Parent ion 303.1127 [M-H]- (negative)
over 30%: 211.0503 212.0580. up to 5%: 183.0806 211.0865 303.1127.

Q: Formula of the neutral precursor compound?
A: C19H16N2O2
Q: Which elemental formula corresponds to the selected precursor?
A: C19H15N2O2-
Q: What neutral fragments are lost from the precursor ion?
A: C7H8 (toluene) to 211.0503
Q: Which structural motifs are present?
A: amide; benzene ring; pyridine
Q: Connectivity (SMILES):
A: O=C(Nc1cccnc1)c1ccc(OCc2ccccc2)cc1
Q: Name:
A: 4-(benzyloxy)-N-(pyridin-3-yl)benzamide
Q: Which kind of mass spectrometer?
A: Orbitrap ID-X
Q: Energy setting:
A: 30% (normalized)
